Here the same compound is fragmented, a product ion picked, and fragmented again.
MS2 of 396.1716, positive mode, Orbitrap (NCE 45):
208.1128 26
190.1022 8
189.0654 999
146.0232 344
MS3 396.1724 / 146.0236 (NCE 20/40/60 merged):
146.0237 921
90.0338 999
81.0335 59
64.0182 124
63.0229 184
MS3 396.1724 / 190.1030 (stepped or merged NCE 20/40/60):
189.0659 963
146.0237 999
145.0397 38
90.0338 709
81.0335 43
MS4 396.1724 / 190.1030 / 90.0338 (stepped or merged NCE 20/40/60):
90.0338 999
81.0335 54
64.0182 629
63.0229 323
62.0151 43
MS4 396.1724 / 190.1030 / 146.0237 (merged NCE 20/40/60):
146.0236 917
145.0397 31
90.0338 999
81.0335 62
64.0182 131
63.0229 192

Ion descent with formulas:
C22H23FN3O3+, minus C14H19FN2O gives C8H4NO2+
C22H23FN3O3+, minus C10H10N2O3 gives C12H13FN+, minus C6H9F gives C6H4N+
1. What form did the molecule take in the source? [M+H]+
2. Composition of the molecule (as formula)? C22H22FN3O3
3. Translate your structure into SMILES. O=C(c1ccc(F)cc1)C1CCN(CCn2c(=O)[nH]c3ccccc3c2=O)CC1
4. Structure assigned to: Ketanserin
